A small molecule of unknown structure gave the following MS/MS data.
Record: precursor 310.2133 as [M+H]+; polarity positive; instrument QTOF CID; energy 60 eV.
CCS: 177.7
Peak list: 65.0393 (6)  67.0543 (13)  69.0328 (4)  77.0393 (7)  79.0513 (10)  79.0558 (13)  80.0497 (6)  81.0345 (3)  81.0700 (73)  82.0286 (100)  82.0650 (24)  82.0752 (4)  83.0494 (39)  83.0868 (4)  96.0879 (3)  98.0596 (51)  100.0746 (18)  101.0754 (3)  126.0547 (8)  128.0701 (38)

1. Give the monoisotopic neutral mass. 309.2052
2. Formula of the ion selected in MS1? C16H28N3O3+
3. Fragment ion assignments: 128.0701 C6H10NO2+, 100.0746 C5H10NO+, 98.0596 C5H8NO+, 83.0494 C5H7O+, 82.0650 C5H8N+, 82.0286 C4H4NO+, 81.0700 C6H9+, 79.0558 C6H7+
4. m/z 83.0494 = C5H7O+
5. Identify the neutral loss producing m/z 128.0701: C10H18N2O
6. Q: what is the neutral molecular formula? C16H27N3O3
7. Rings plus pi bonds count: 5
8. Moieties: amide; urea
9. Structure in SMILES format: C1CC(CNC(=O)NC2CC2C2CCCCC2)OC1C(N)=O
